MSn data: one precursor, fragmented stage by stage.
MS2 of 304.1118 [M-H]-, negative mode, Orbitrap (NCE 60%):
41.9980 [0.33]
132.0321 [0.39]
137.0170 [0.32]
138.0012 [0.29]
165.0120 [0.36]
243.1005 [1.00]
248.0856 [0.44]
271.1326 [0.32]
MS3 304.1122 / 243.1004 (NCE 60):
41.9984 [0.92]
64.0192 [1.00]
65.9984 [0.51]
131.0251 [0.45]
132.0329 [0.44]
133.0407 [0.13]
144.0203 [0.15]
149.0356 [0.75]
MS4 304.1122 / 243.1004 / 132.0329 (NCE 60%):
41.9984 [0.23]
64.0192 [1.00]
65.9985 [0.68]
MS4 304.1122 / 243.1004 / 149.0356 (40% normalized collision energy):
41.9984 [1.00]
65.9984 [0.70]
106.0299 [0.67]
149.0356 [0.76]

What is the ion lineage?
C15H18N3O2S-, minus C2H5S gives C13H13N3O2-, minus C6H9NO gives C7H4N2O-
C15H18N3O2S-, minus C2H5S gives C13H13N3O2-, minus C6H8N gives C7H5N2O2-
{"formula": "C15H19N3O2S", "smiles": "CCC1(CNC(=O)c2cnc3c(c2)NC(=O)CS3)CCC1"}
